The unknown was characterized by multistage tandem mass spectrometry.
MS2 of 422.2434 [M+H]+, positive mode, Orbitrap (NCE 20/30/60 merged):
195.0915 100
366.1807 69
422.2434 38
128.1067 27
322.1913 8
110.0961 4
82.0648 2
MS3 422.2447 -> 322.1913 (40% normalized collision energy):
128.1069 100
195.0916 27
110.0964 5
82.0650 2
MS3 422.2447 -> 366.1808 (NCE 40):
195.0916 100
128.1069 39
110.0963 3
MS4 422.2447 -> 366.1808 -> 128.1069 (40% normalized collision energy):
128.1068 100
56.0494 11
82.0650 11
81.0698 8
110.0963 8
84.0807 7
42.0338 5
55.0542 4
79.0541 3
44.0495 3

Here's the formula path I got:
C25H32N3O3+ -(C5H8O2)-> C20H24N3O+
C25H32N3O3+ -(C4H8)-> C21H24N3O3+ -(C14H10N2O2)-> C7H14NO+
{"formula": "C25H31N3O3", "smiles": "CC(C)(C)OC(=O)N1CCC(C(CO)n2c(-c3ccccc3)nc3ccccc32)CC1"}
